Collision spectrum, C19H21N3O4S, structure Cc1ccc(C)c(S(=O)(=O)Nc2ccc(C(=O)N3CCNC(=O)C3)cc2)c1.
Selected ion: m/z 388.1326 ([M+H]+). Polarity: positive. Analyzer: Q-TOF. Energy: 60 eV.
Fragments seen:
mz = 105.070, 119.037, 103.054, 77.039, 79.054, 91.042, 162.079, 288.069
Relative intensity = 1.000, 0.267, 0.130, 0.127, 0.125, 0.108, 0.055, 0.039
label = C8H9+, C7H5NO+, C8H7+, C6H5+, C6H7+, C6H5N+, C9H10N2O+, C15H14NO3S+
CCS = 199.5
